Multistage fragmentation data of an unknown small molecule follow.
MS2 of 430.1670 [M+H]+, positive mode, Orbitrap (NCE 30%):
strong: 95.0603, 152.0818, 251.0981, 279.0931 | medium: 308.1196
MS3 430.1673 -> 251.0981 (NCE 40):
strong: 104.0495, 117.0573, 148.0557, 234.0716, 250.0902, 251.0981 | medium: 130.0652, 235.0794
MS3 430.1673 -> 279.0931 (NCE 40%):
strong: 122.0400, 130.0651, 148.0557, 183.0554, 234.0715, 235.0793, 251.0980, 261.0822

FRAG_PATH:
C24H21FN5O2+ -(C8H9N3O2)-> C16H12FN2+
C24H21FN5O2+ -(C7H9N3O)-> C17H12FN2O+
{"formula": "C24H20FN5O2", "smiles": "O=C(Cc1cn(-c2ccccc2)nc1-c1ccc(F)cc1)NCC(=O)Nc1cccnc1"}
